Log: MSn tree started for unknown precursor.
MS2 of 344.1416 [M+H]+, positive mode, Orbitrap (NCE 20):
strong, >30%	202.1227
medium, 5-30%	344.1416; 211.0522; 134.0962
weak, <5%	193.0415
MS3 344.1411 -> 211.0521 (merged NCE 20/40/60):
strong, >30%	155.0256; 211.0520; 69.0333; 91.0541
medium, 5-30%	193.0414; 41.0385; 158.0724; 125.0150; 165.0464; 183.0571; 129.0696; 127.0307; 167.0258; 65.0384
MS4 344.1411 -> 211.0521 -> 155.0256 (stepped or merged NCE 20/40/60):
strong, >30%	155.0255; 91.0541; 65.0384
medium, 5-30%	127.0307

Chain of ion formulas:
C20H23ClNO2+ -(C9H11N)-> C11H12ClO2+ -(C3H4O)-> C8H8ClO+
1. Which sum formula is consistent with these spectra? C20H22ClNO2
2. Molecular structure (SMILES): Cc1cc(Cl)ccc1OCCCC(=O)N1CCCc2ccccc21
